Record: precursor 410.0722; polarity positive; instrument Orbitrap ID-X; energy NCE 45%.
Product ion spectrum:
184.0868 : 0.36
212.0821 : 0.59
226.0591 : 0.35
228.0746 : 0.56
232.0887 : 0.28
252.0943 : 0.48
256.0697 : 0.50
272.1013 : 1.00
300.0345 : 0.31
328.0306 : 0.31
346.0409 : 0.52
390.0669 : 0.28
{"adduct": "[M+H]+", "formula": "C14H15F3N3O6P", "smiles": "O=c1[nH]c2cc(C(F)(F)F)c(N3CCOCC3)cc2n(CP(=O)(O)O)c1=O", "name": "Fanapanel"}
